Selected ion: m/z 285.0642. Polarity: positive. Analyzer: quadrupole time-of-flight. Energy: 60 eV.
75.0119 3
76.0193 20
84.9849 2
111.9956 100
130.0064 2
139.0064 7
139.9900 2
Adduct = [M+H]+
Neutral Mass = 284.0564
Formula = C12H13ClN2O4
Fragments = 139.0064 C6H4ClN2+; 111.9956 C5H3ClN+; 76.0193 C5H2N+
Groups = carboxylic acid; amide; pyridine; morpholine; aryl chloride
Smiles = O=C(O)CC1COCCN1C(=O)c1ccc(Cl)cn1
Name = 2-[4-(5-chloropyridine-2-carbonyl)morpholin-3-yl]acetic acid
